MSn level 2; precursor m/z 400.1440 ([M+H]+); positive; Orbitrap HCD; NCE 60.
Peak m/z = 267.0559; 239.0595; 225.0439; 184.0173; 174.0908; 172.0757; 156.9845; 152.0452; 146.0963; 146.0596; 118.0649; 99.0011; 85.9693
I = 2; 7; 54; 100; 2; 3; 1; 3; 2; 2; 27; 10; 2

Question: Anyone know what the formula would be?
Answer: C19H21N5O3S
Question: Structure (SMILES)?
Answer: Cn1c(=O)c2nc(SCC(=O)N3CCCc4ccccc43)n(C)c2n(C)c1=O
